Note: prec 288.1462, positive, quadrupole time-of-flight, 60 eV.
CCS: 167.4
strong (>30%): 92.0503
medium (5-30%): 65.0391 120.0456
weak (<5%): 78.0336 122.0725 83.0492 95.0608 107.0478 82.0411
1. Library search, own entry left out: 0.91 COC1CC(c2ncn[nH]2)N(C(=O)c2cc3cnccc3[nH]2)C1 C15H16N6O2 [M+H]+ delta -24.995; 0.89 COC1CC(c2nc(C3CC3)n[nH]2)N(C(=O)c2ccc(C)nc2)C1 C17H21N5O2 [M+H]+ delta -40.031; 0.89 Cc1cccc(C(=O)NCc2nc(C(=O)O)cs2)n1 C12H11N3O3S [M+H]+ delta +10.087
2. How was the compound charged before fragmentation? [M+H]+
3. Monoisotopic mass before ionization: 287.1382
4. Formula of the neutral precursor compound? C14H17N5O2
5. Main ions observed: 120.0456 C7H6NO+, 92.0503 C6H6N+, 65.0391 C5H5+
6. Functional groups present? amide; pyridine
7. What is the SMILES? c1cnc(C)c(C(=O)NCC2CCOC2c2ncn[nH]2)c1
